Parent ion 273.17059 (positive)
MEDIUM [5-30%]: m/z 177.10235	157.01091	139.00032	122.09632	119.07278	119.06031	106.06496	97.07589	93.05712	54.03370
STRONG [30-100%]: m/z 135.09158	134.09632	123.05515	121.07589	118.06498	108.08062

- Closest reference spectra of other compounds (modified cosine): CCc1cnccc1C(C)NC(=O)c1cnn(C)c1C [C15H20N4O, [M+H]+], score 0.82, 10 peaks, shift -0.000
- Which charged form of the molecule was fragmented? [M+H]+
- So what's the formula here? C15H20N4O
- Exercise: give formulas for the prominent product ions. 135.09158 C8H11N2+; 123.05515 C6H7N2O+; 108.08062 C7H10N+
- how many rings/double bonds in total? 8
- Annotated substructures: amide, pyridine, pyrazole
- Structure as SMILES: CCc1cnccc1C(C)NC(=O)c1cc(C)nn1C
- MS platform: Orbitrap ID-X
- Collision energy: NCE 60%
